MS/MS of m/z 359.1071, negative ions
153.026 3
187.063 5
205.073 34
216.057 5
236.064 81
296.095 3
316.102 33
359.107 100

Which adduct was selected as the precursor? [M-H]-
Possible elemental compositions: C16H14F2N6O2 (-0.7 ppm), C15H18F6O3 (-4.5 ppm), C18H21ClN4S (-8.8 ppm); 105 CHNOPSFCl formulas within 10 ppm
Neutral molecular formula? C16H14F2N6O2
Annotate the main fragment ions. 316.102 C15H12F2N5O-, 296.095 C15H11FN5O-, 236.064 C11H8F2N3O-, 216.057 C11H7FN3O-
Write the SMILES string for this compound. Cn1cc(N2CC(c3nc(-c4ccc(C(F)F)nc4)no3)CC2=O)cn1
Which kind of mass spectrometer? Bruker timsTOF Pro 2
Which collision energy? 20 eV
Collision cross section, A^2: 187.7
